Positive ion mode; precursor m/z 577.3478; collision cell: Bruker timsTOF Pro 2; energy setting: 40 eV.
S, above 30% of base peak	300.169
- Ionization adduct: [2M+Na]+
- Suggest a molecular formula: C15H23N3O2
- Which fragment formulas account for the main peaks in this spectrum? 300.169 C15H23N3NaO2+
